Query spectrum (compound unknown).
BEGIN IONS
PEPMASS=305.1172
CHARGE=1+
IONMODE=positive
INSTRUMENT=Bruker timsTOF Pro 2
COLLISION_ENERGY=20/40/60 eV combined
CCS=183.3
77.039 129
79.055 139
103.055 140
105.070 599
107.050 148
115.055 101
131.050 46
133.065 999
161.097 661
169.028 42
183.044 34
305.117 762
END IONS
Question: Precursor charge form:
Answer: [M+H]+
Question: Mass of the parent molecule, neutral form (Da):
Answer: 304.1091
Question: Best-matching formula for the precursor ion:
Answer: C15H18ClN4O+
Question: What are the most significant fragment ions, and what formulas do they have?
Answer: 161.097 C11H13O+; 133.065 C9H9O+; 105.070 C8H9+
Question: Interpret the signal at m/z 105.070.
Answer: C8H9+
Question: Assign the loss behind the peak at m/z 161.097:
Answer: C4H5ClN4
Question: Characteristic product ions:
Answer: 77.039 = phenyl
Question: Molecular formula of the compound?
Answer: C15H17ClN4O
Question: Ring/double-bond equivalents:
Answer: 9
Question: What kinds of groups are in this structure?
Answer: aniline nitrogen, benzene ring, pyrimidine, aryl chloride
Question: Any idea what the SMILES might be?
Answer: CCOc1ccc(C2CC2Nc2ncnc(N)c2Cl)cc1
